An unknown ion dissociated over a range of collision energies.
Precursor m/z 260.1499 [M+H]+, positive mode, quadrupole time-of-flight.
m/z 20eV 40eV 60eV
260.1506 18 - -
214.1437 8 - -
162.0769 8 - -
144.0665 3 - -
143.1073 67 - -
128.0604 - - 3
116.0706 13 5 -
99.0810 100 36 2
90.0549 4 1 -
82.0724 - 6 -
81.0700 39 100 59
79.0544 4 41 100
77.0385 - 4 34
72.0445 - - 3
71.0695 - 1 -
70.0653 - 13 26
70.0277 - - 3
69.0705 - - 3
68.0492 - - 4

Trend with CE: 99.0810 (C6H11O+) dominant early, 79.0544 (C6H7+) dominant late.
State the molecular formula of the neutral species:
C12H21NO5
Record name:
(2S)-2-{2-[(oxan-2-yl)methoxy]propanamido}propanoic acid
Output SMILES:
CC(OCC1CCCCO1)C(=O)NC(C)C(=O)O
